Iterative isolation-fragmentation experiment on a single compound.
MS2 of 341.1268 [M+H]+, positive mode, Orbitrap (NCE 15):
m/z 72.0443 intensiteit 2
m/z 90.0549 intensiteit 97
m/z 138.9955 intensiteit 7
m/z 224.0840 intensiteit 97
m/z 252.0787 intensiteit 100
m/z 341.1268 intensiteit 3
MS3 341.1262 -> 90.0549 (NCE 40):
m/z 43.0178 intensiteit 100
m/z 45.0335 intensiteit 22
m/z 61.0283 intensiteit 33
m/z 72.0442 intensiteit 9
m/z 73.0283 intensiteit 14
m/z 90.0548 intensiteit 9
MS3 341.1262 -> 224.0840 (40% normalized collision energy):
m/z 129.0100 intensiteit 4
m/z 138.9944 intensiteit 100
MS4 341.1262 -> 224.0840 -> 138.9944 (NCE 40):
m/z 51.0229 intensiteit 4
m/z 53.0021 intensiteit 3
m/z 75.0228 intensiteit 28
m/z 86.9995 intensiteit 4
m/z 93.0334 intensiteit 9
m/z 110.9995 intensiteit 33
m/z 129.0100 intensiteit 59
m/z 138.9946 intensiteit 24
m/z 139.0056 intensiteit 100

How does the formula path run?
C16H22ClN2O4+ -(C13H14ClNO2)-> C3H8NO2+
C16H22ClN2O4+ -(C4H7NO3)-> C12H15ClNO+ -(C5H11N)-> C7H4ClO+
Q: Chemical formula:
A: C16H21ClN2O4
Q: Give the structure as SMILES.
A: CC(C)CC(NC(=O)c1ccc(Cl)cc1)C(=O)NCCC(=O)O
